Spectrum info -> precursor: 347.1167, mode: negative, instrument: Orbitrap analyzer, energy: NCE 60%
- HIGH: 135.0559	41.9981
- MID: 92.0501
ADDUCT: [M+Cl]-
CANDIDATE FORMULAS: C18H20N2O3 (-0.3 ppm), C14H24F3O2P (+2.2 ppm), C13H21ClN6O (+2.4 ppm), C13H23F3N2OS (-3.3 ppm); 18 CHNOPSFCl formulas within 5 ppm
FORMULA: C18H20N2O3
RDBE: 10
SMILES: Cc1ncc(C(=O)O)cc1C(=O)NCc1ccc(C(C)C)cc1
